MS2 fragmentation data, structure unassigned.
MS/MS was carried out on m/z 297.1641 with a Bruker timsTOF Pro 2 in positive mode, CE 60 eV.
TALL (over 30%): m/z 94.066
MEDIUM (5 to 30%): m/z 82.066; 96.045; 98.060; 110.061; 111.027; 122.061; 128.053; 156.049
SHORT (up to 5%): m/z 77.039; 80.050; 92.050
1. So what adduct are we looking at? [M+H]+
2. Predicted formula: C15H24N2O2S
3. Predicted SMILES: CCN(C(=O)C1CSC2(C)CCC(=O)N12)C1CCCC1
